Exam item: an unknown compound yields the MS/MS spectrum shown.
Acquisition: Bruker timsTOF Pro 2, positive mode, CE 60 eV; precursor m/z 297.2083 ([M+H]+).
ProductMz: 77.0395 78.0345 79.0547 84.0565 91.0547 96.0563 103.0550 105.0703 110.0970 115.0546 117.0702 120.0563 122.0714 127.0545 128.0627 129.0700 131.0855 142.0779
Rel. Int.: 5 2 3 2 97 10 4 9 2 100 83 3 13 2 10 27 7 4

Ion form [M+H]+; neutral M computed as 297.2083 - 1.0073 = 296.2010.
A 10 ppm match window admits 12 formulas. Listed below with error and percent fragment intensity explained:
C15H25FN4O -0.7 ppm, 66%
C18H24N4 +3.1 ppm, 100%
C8H22F2N10 +4.5 ppm, 58%
C17H28O4 +7.6 ppm, 34%
C15H28N4S -8.3 ppm, 63%
The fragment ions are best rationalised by C18H24N4 (delta +3.1 ppm, RDBE 9).
Formulas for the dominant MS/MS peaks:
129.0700 C10H9+, loss of C8H16N4
128.0627 C10H8+, loss of C8H17N4
122.0714 C6H8N3+, loss of C12H17N
117.0702 C9H9+, loss of C9H16N4
115.0546 C9H7+, loss of C9H18N4
96.0563 C4H6N3+, loss of C14H19N
91.0547 C7H7+, loss of C11H18N4; benzyl/tropylium
Fragment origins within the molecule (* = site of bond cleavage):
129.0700 *C(c1ccccc1)C(*)(C)C
122.0714 *C1CCc2ncnn2C1
91.0547 *C(*)c1ccccc1
Annotation: N(C1CCc2ncnn2C1)C1CC(c2ccccc2)C1(C)C, C18H24N4
